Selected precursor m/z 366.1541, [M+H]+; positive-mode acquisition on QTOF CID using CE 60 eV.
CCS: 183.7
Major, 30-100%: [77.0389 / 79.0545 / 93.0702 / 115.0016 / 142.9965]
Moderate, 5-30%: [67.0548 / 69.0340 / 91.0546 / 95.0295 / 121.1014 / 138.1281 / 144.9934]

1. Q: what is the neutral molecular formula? C19H24FNO3S
2. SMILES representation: CC(CC(=O)N1CC2(CCC2)C1C1CC1)S(=O)(=O)c1ccc(F)cc1
